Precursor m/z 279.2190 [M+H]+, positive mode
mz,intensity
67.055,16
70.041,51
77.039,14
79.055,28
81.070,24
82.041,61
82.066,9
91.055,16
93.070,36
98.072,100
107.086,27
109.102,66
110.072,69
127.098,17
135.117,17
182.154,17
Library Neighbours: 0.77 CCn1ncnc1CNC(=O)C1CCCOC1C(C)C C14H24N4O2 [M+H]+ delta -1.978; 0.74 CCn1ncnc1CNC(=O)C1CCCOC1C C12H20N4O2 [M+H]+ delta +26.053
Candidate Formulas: C12H27FN4O2 (-0.3 ppm), C15H26N4O (+3.8 ppm), C14H30O5 (+8.6 ppm), C8H23FN10 (+9.4 ppm); 7 CHNOPSFCl formulas within 10 ppm
Formula: C15H26N4O
Groups: secondary amine
Name: N-[(1-ethyl-1H-1,2,3-triazol-5-yl)methyl]-3-oxaspiro[5.5]undecan-9-amine
Smiles: CCn1nncc1CNC1CCC2(CCOCC2)CC1
Instrument: Bruker timsTOF Pro 2
Collision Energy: 40 eV
